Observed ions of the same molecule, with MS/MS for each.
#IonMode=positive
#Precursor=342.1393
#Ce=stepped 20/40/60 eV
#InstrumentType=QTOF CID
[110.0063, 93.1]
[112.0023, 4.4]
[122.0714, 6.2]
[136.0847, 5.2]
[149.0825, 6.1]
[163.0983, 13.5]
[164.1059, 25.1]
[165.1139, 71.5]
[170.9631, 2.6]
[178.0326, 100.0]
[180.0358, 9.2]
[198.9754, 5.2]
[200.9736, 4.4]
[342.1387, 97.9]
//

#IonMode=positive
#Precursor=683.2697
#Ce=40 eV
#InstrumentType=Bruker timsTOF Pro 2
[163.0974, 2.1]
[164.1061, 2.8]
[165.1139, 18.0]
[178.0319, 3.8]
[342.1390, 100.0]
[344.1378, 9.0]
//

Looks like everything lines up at 341.1320 from 342.1393 as [M+H]+; 341.1312 from 683.2697 as [2M+H]+ neutral.
FORMULA: C17H19N5OS
FRAGMENTS: from the [M+H]+ precursor, 178.0326 C9H8NOS+; 165.1139 C8H13N4+; 163.0983 C8H11N4+; 149.0825 C7H9N4+; 122.0714 C6H8N3+
SMILES: Cc1oc(-c2ccsc2)nc1CN1CCn2c(nnc2C2CC2)C1
